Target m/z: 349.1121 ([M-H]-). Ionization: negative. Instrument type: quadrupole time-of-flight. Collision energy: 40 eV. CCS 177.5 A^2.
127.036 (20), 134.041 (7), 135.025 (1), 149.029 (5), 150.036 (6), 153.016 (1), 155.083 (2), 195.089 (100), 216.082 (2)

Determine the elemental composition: C16H16F2N4O3. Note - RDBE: 10. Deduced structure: Nc1nnc(C23COCC2CN(C(=O)Cc2ccc(F)cc2F)C3)o1.
